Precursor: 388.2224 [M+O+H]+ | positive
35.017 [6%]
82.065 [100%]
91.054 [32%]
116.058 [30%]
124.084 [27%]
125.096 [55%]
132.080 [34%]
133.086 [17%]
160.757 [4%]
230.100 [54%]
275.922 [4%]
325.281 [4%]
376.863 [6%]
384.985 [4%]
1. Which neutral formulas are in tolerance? C21H29N3O3 (-1.8 ppm), C21H32ClF2N (+2.9 ppm), C15H35Cl2N5O (-4.5 ppm), C14H31F2N5O2S (+9.6 ppm); 42 CHNOPSFCl formulas within 10 ppm
2. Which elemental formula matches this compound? C21H29N3O3
3. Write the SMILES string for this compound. C=C(C)C1OCCC1CNC(=O)N(C)C1CCCN(c2ccccc2)C1=O
4. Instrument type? Bruker timsTOF Pro 2
5. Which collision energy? 60 eV
6. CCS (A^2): 186.5
